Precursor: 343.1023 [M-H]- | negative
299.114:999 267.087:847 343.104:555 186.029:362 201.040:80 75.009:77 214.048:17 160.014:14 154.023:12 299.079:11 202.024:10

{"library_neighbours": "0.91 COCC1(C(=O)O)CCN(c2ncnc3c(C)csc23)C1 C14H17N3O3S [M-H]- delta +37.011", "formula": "C14H15F3N4O3", "fragments": "299.114 C13H14F3N4O-; 267.087 C12H10F3N4-; 186.029 C7H3F3N3-", "name": "3-(methoxymethyl)-1-[2-(trifluoromethyl)pyrazolo[1,5-a]pyrazin-4-yl]pyrrolidine-3-carboxylic acid", "smiles": "COCC1(C(=O)O)CCN(c2nccn3nc(C(F)(F)F)cc23)C1", "instrument": "Orbitrap ID-X", "collision_energy": "20% (normalized)"}
